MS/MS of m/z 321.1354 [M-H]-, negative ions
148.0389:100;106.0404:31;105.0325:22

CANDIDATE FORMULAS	C10H19F5N4O2 (-0.4 ppm), C18H18N4O2 (-0.9 ppm), C7H21ClF2N8O2 (-5.4 ppm), C12H20F2N4O4 (-8.0 ppm); 37 CHNOPSFCl formulas within 10 ppm
FORMULA	C18H18N4O2
SMILES	c1(-c2cc(C(N)=O)c[nH]2)noc(C2CCc3ccccc3CC2)n1
INSTRUMENT	Bruker timsTOF Pro 2
COLLISION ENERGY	40 eV
CCS	270.0
